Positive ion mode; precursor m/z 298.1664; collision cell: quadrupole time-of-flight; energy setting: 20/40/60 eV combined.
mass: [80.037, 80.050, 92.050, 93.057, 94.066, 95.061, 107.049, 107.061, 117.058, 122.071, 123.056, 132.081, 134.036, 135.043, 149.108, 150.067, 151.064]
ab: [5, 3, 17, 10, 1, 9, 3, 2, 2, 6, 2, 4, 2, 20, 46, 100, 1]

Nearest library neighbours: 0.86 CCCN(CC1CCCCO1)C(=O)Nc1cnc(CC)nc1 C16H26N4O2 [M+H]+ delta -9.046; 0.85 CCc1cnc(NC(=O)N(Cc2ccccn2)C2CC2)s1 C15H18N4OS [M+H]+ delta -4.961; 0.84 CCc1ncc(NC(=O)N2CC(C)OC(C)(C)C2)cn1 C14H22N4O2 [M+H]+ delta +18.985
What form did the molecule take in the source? [M+H]+
What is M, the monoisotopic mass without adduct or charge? 297.1590
Possible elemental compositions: C16H19N5O (+0.5 ppm), C15H23NO5 (+5.1 ppm), C10H24ClN5O3 (+7.9 ppm), C9H24N5O4P (+8.5 ppm), C12H25ClFN3O2 (-9.5 ppm); 19 CHNOPSFCl formulas within 10 ppm
Elemental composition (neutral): C16H19N5O
Major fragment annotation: 150.067 C7H8N3O+; 149.108 C9H13N2+; 135.043 C6H5N3O+; 122.071 C6H8N3+; 95.061 C5H7N2+; 93.057 C6H7N+; 92.050 C6H6N+; 80.037 C4H4N2+
Resolved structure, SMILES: CCc1ncc(NC(=O)N(Cc2ccccn2)C2CC2)cn1
